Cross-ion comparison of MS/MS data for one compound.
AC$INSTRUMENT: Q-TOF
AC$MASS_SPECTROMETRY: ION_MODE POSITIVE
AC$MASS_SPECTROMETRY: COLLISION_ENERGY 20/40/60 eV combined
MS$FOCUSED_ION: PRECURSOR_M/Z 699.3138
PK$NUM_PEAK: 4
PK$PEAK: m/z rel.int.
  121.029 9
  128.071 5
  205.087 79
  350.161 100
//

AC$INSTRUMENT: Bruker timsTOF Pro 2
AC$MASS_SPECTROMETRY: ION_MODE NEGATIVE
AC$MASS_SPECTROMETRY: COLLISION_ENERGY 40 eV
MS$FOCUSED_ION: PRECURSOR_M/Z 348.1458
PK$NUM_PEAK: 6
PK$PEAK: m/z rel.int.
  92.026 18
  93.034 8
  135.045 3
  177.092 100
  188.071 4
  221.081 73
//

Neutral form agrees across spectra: 349.1533 from 699.3138 as [2M+H]+; 349.1531 from 348.1458 as [M-H]-.
Q: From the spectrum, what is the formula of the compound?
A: C18H23NO6
Q: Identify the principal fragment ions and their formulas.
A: from the [M-H]- precursor, 221.081 C12H13O4-, 188.071 C11H10NO2-, 177.092 C11H13O2-, 93.034 C6H5O-, 92.026 C6H4O-
Q: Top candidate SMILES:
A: O=C(O)CC1CN(C(=O)c2cccc(OCC3CCCO3)c2)CCO1
Q: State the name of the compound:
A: 2-(4-{3-[(oxolan-2-yl)methoxy]benzoyl}morpholin-2-yl)acetic acid
